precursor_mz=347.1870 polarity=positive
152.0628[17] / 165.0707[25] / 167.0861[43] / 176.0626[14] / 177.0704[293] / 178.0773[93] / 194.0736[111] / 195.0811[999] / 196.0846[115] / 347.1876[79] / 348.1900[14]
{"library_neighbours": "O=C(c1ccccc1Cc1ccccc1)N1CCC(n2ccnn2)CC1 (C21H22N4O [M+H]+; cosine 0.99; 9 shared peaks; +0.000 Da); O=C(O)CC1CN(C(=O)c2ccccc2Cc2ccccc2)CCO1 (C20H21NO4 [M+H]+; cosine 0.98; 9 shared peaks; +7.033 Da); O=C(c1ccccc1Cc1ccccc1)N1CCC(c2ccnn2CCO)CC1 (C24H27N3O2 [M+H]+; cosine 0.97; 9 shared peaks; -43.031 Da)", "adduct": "[M+H]+", "neutral_mass": "346.1794", "candidate_formulas": "C15H27ClF4N2 (-0.5 ppm), C21H22N4O (+1.0 ppm), C9H25F2N8O2P (-2.6 ppm), C20H26O5 (+4.9 ppm), C10H28Cl2N8O (+9.9 ppm); 46 CHNOPSFCl formulas within 10 ppm", "formula": "C21H22N4O", "fragments": "195.0811 C14H11O+; 177.0704 C14H9+; 167.0861 C13H11+", "smiles": "CCc1nnc2n1CCN(C(=O)c1ccccc1Cc1ccccc1)C2", "instrument": "Bruker timsTOF Pro 2", "collision_energy": "40 eV", "ccs": "176.3"}
